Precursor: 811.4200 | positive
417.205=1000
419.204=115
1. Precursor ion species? [2M+Na]+
2. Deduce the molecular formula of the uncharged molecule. C18H30N6O2S
3. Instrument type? Bruker timsTOF Pro 2
4. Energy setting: 40 eV
5. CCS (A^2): 273.2
